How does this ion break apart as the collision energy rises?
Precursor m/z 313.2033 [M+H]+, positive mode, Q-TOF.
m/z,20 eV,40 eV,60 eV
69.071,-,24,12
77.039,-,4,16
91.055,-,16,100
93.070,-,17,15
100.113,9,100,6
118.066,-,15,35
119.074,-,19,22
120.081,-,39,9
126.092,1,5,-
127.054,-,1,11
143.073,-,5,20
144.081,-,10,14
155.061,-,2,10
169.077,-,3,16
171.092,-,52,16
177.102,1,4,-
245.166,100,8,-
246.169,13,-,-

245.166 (C15H21N2O+) dominates at low energy and 91.055 (C7H7+) at high energy.
Fragment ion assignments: 245.166 C15H21N2O+; 171.092 C11H11N2+; 169.077 C11H9N2+; 120.081 C8H10N+; 119.074 C8H9N+; 118.066 C8H8N+; 100.113 C6H14N+; 93.070 C7H9+. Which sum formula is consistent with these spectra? C18H24N4O. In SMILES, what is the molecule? CN(CC1CCC1)C(=O)NCc1ccc(Cn2cccn2)cc1.
